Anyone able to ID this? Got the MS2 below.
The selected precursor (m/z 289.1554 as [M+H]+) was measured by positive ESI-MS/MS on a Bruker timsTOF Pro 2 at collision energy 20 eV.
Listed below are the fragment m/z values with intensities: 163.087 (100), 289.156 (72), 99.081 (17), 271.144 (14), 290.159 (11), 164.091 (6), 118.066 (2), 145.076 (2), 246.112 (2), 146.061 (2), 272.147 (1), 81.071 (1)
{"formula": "C16H20N2O3", "smiles": "CC1CCOC(C(=O)N2CCNC(=O)c3ccccc32)C1"}
